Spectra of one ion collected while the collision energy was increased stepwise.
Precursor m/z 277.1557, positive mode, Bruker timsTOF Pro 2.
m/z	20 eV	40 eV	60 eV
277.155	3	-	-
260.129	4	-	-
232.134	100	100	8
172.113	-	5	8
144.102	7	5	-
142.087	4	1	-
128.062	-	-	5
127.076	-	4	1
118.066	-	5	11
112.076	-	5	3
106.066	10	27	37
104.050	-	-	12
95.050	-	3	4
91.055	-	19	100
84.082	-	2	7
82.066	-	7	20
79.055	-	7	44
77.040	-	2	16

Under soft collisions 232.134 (C14H18NO2+) leads; under hard collisions 91.055 (C7H7+) leads.
1. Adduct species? [M+H]+
2. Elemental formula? C15H20N2O3
3. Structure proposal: COC(=O)C1CCN(C(=O)C(N)c2ccccc2)CC1
